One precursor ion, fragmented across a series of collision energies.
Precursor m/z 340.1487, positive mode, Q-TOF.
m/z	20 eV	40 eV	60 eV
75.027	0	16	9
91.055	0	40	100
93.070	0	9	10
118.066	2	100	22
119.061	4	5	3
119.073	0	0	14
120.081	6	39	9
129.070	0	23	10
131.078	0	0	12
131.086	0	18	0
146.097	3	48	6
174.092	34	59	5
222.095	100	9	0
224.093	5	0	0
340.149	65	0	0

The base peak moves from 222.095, C12H16NOS+, at the lowest energy to 91.055, C7H7+, at the highest.
{"adduct": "[M+H]+", "formula": "C19H21N3OS", "name": "N-({4-[(1H-1,3-benzodiazol-1-yl)methyl]phenyl}methyl)-2-(methylsulfanyl)propanamide", "smiles": "CSC(C)C(=O)NCc1ccc(Cn2cnc3ccccc32)cc1"}
